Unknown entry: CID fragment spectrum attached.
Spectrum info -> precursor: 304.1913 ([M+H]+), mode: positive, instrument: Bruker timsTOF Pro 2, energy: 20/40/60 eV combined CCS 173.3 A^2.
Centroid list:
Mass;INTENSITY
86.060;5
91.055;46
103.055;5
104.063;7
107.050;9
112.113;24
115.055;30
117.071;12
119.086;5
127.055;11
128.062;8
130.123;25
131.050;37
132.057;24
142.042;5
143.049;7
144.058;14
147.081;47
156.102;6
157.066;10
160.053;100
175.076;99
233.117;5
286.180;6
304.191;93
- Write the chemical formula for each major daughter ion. 175.076 C11H11O2+, 160.053 C10H8O2+, 147.081 C10H11O+
- State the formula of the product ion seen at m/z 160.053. C10H8O2+
- Informative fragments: 91.055 = benzyl/tropylium
- Empirical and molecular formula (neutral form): C18H25NO3
- Structure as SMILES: COc1ccccc1C1CC1C(=O)N1CC(C)OC(C)(C)C1
- What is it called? 4-[2-(2-methoxyphenyl)cyclopropanecarbonyl]-2,2,6-trimethylmorpholine
